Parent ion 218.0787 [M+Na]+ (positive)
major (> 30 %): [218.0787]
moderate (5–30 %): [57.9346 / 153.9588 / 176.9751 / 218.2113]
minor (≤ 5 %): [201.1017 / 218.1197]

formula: C10H13NO3
instrument: Orbitrap ID-X
collision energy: stepped or merged NCE 20/30/60
